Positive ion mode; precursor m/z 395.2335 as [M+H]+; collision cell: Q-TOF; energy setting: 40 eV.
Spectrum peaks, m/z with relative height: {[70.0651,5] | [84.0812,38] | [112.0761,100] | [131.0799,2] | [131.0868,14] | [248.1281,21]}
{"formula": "C24H30N2O3", "smiles": "COc1cc(CNC2CCCc3ccccc32)ccc1OCC(=O)N1CCCC1"}
